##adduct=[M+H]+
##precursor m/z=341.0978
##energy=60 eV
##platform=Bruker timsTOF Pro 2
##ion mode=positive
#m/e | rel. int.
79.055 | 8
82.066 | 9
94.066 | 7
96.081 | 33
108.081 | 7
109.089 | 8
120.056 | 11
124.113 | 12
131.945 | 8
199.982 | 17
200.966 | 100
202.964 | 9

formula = C14H21BrN4O
smiles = Cc1c(Br)c(C(=O)NC2(C)CN3CCC2CC3)nn1C
